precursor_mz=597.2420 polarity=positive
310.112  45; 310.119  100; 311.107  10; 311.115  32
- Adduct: [2M+Na]+
- what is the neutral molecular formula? C15H17N3O3
- Which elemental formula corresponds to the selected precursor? C30H34N6NaO6+
- Which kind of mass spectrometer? Bruker timsTOF Pro 2
- CE: 40 eV
- Collision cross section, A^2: 241.9
